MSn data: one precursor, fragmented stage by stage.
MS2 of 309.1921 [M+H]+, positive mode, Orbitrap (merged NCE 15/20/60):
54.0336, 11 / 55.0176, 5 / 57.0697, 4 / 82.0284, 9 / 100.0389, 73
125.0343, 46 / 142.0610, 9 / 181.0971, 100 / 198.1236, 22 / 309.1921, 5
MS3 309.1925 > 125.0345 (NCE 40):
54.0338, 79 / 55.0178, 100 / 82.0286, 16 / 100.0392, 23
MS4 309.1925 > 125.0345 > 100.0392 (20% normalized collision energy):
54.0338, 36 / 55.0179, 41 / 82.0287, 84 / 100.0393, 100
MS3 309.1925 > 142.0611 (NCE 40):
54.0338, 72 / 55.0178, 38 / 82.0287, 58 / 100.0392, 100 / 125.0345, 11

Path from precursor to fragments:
C15H25N4O3+ -(C10H20N2O)-> C5H5N2O2+
C15H25N4O3+ -(C10H17NO)-> C5H8N3O2+
Question: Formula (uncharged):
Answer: C15H24N4O3
Question: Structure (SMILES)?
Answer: CC(C)(C)n1cc(CNC(=O)NCC2CCC2)c(=O)[nH]c1=O
